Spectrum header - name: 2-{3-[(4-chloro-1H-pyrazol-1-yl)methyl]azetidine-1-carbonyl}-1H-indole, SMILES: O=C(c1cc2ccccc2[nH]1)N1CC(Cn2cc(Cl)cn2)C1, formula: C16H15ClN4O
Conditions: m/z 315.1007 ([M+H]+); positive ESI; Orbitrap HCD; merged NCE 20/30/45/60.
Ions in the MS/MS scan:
masses = np.array([89.038, 115.005, 116.049, 130.065, 144.044, 155.037, 170.096, 172.064, 173.048, 198.043, 213.102, 315.101])
heights = np.array([70, 91, 114, 47, 926, 67, 28, 104, 209, 85, 91, 999])
ann = ["", "C4H4ClN2+", "C8H6N+", "", "C9H6NO+", "C7H8ClN2+", "", "C7H11ClN3+", "", "C8H9ClN3O+", "C13H13N2O+", "C16H16ClN4O+"]
